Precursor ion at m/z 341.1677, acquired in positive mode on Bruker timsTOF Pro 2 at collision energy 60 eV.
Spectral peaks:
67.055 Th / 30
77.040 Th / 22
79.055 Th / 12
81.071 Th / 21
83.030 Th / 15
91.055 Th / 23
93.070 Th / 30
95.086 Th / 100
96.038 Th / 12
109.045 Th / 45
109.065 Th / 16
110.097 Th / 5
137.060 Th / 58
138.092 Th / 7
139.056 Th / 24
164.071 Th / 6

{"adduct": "[M+H]+", "candidate_formulas": "C17H22F2N2O3 (+1.7 ppm), C14H27Cl2FN4 (+2.2 ppm), C15H24F4N2S (+2.3 ppm), C21H25O2P (+3.5 ppm), C12H20F4N6O (-9.0 ppm); 45 CHNOPSFCl formulas within 10 ppm", "formula": "C17H22F2N2O3", "fragments": "109.045 C7H6F+, 95.086 C7H11+, 67.055 C5H7+", "rdbe": "7", "smiles": "COc1ccc(OC(F)F)c(CNC(=O)N2CCC3CCCC32)c1"}
